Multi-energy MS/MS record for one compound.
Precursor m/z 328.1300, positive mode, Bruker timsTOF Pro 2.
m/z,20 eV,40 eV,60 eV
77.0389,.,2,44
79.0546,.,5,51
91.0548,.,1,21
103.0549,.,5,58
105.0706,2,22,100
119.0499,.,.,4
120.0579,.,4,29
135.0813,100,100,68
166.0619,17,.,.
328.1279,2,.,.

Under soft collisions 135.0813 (C9H11O+) leads; under hard collisions 105.0706 (C8H9+) leads.
adduct	[M+H]+
formula	C17H17N3O4
smiles	N(Cc1noc(-c2ccco2)n1)C(=O)C(C)c1ccc(OC)cc1
name	N-{[5-(furan-2-yl)-1,2,4-oxadiazol-3-yl]methyl}-2-(4-methoxyphenyl)propanamide
